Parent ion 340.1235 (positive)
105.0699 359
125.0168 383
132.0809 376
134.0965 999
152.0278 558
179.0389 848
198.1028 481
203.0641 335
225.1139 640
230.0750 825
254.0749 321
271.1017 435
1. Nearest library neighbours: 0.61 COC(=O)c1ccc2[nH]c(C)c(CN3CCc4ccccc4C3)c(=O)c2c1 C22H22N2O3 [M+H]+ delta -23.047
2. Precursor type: [M+H]+
3. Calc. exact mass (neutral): 339.1154
4. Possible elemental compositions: C14H15F6N3 (-2.3 ppm), C17H17N5OS (+2.5 ppm), C9H21N7O3S2 (+4.4 ppm); 32 CHNOPSFCl formulas within 5 ppm
5. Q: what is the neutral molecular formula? C17H17N5OS
6. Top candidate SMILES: Cc1ccc(C)c(NC(=O)CSc2ncnc3nc(C)ncc23)c1
7. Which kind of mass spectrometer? Orbitrap ID-X
8. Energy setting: NCE 60
